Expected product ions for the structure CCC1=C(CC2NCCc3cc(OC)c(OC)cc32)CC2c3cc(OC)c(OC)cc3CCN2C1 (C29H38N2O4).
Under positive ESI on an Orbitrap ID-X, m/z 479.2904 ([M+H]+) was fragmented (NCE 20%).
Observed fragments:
Intense [over 30%]: 192.1019 [C11H14NO2+]
Moderate [5 to 30%]: 288.1962 [C18H26NO2+]; 479.2900 [C29H39N2O4+]
Faint [up to 5%]: 206.1178 [C12H16NO2+]; 286.1806 [C18H24NO2+]
